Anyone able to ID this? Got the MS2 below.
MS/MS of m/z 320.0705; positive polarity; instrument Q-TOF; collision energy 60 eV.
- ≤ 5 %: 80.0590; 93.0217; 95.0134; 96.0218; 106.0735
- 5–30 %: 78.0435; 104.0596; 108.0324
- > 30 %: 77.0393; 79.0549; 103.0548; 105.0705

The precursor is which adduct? [M+H]+. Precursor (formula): C14H14N3O4S+. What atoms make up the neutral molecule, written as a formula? C14H13N3O4S. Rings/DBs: 10. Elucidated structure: O=S(=O)(Nc1nnc(-c2ccco2)o1)c1cccc(CC)c1.
